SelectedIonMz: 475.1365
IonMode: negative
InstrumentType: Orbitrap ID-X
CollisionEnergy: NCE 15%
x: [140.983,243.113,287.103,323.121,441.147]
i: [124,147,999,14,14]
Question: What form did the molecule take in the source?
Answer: [M-H]-
Question: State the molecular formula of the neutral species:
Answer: C23H28N2O5S2
Question: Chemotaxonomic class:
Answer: Carboxylic acids and derivatives / Amino acids, peptides, and analogues
Question: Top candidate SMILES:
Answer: C(=O)(OCC)C(CCc1ccccc1)NC1CSC(c2cccs2)CN(CC(=O)O)C1=O
Question: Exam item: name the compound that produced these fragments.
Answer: Temocapril
